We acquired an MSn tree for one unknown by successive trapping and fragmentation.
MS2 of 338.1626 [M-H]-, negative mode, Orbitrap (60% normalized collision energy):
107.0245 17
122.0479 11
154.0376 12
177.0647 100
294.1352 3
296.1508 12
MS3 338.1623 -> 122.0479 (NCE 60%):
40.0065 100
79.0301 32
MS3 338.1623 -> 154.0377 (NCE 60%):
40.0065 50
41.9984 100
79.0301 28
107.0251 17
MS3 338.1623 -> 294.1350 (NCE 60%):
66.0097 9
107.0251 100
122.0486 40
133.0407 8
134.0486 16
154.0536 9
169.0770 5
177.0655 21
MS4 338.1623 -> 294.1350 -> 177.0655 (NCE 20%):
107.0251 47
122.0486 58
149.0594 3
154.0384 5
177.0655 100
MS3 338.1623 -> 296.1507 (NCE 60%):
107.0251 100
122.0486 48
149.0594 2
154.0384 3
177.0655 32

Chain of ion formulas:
C18H20N5O2- -(C2H4O)-> C16H16N5O- -(C9H9)-> C7H7N5O-
C18H20N5O2- -(C2H2O)-> C16H18N5O-
Question: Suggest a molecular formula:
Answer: C18H21N5O2
Question: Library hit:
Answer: N-{5,6-DIMETHYL-7-OXO-4H,7H-[1,2,4]TRIAZOLO[1,5-A]PYRIMIDIN-2-YL}-N-[(4-ETHYLPHENYL)METHYL]ACETAMIDE
Question: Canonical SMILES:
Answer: CC(=O)N(Cc1ccc(CC)cc1)c1nc2nc(C)c(C)c(=O)n2[nH]1
